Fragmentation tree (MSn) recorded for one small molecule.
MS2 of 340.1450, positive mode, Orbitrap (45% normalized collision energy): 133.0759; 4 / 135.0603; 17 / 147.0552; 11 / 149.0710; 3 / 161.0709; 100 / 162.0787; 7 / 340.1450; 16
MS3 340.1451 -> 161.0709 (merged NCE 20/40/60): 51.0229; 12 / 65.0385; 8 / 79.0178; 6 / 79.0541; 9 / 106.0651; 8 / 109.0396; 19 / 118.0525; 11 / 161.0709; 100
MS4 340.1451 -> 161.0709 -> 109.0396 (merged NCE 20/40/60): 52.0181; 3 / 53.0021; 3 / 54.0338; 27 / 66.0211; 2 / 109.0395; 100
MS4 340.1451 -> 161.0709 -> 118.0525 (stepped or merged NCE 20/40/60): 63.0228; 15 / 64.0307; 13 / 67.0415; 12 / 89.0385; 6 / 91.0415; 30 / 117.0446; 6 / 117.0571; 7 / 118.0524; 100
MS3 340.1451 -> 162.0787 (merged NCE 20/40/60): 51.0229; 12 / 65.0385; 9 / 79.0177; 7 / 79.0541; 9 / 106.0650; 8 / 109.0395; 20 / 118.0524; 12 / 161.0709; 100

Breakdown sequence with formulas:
C19H19FN3O2+ -(C10H10FNO)-> C9H9N2O+ -(C4H4)-> C5H5N2O+
C19H19FN3O2+ -(C10H10FNO)-> C9H9N2O+ -(C2H3O)-> C7H6N2+
C19H19FN3O2+ -(C10H9FNO)-> C9H10N2O+
{"adduct": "[M+H]+", "formula": "C19H18FN3O2", "smiles": "c1cnn(C)c1-c1ccc(CNC(=O)C2(c3ccc(F)cc3)CC2)o1"}
